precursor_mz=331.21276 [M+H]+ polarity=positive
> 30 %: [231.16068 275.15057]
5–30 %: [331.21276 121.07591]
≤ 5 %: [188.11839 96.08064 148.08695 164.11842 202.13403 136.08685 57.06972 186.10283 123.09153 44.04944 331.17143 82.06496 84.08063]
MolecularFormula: C18H26N4O2. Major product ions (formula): 275.15057 C14H19N4O2+; 231.16068 C13H19N4+; 121.07591 C7H9N2+. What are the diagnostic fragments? 57.06972 = butyl cation. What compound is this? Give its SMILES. C1CCc2nnc(N3CC4CN(C(=O)OC(C)(C)C)CC4C3)cc21. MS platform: Orbitrap ID-X. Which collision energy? stepped or merged NCE 20/30/60.
